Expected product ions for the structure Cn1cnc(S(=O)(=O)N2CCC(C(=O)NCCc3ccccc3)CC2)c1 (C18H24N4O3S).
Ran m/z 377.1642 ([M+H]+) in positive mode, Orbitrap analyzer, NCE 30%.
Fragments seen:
over 30%	174.0333, 228.0802, 256.0751, 377.1639
5 to 30%	83.0602, 105.0697, 110.0600, 122.0963, 131.0273, 162.0331, 295.1112
up to 5%	113.0167, 129.0116, 147.0223, 163.0172, 215.1542
